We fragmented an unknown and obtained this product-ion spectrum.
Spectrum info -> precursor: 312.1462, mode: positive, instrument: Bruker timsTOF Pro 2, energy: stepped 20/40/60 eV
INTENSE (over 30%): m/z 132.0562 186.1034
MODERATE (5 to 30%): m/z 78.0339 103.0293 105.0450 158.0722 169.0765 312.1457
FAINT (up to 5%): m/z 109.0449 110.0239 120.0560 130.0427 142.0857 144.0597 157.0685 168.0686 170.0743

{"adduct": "[M+H]+", "neutral_mass": "311.1382", "fragments": "186.1034 C11H12N3+, 158.0722 C9H8N3+, 132.0562 C7H6N3+, 105.0450 C6H5N2+, 103.0293 C6H3N2+", "formula": "C16H17N5O2", "rdbe": "11", "smiles": "C1CC(NC(=O)c2cc(C)on2)CCN1c1ncccc1C#N"}
